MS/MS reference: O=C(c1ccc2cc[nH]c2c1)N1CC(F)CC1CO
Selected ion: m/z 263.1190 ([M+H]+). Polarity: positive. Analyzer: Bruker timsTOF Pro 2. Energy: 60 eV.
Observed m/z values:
TALL (30-100%): 89.039, 116.050
MEDIUM (5-30%): 144.045
CCS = 158.9
